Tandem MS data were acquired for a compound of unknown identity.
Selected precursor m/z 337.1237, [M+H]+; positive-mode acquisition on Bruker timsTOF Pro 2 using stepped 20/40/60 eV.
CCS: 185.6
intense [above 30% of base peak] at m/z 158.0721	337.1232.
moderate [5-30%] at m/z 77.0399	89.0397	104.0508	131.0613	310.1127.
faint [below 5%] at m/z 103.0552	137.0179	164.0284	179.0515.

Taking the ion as [M+H]+, the neutral mass is 337.1237 - 1.0073 = 336.1164 Da.
Accurate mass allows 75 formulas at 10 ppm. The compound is C17H16N6S (+2.1 ppm, 13 rings plus double bonds).
Top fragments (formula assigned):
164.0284 C7H6N3S+, loss of C10H11N3
158.0721 C9H8N3+, loss of C8H9N3S
104.0508 C7H6N+, loss of C10H11N5S
89.0397 C7H5+, loss of C10H12N6S
77.0399 C6H5+, loss of C11H12N6S; phenyl
Structural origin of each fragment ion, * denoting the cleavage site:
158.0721 *Cc1cccc(-n2cncn2)c1
104.0508 *NCc1cccc(*)c1
89.0397 *Cc1cccc(*)c1
77.0399 *c1cccc(*)c1
With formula C17H16N6S, the structure that explains the spectrum is CCc1cc2c(NCc3cccc(-n4cncn4)c3)ncnc2s1.
